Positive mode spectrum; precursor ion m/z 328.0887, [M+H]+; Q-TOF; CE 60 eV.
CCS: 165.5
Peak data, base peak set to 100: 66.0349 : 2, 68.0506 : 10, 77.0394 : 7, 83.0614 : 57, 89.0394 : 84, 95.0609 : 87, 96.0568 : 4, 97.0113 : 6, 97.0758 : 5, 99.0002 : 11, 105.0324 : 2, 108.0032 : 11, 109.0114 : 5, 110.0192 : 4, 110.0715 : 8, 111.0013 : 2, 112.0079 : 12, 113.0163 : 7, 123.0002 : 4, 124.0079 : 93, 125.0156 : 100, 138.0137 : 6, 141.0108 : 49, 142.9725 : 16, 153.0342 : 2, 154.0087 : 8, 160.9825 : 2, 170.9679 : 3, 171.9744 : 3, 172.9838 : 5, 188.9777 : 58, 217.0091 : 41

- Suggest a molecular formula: C14H18ClN3O2S
- In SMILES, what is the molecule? CCS(=O)(=O)c1cc(Cl)cc(CNCc2cnn(C)c2)c1
